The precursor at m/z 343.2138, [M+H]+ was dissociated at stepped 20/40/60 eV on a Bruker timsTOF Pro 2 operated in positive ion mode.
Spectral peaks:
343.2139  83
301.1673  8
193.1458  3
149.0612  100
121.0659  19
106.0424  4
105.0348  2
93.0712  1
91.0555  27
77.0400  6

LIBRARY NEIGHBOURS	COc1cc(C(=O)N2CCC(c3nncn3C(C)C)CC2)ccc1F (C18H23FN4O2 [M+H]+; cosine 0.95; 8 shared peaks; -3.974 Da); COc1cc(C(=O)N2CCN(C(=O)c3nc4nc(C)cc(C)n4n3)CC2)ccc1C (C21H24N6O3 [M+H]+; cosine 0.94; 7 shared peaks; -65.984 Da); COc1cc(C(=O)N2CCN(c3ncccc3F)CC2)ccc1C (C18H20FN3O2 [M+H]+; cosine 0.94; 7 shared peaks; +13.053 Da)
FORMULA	C19H26N4O2
NEUTRAL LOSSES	C3H6 (propene) to 301.1673
GROUPS	amide, methoxy, benzene ring, piperidine
NAME	1-(3-methoxy-4-methylbenzoyl)-4-[4-(propan-2-yl)-4H-1,2,4-triazol-3-yl]piperidine
SMILES	COc1cc(C(=O)N2CCC(c3nncn3C(C)C)CC2)ccc1C
